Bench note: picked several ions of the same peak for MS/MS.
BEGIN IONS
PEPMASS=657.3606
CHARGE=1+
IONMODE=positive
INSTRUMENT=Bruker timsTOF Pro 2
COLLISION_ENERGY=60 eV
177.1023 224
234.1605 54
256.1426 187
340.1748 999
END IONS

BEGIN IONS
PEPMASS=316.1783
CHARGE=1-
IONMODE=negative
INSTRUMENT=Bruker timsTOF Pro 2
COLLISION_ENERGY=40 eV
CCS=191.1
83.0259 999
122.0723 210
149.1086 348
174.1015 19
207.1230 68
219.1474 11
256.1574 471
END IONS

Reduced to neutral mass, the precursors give 317.1857 from 657.3606 as [2M+Na]+; 317.1856 from 316.1783 as [M-H]-.
formula	C16H23N5O2
fragments	from the [M-H]- precursor, 256.1574 C14H18N5-, 149.1086 C9H13N2-, 122.0723 C6H8N3-, 83.0259 C3H3N2O-
smiles	Cc1nc(C(C)(C)NC(=O)c2cc(C3CCCCC3)[nH]n2)no1
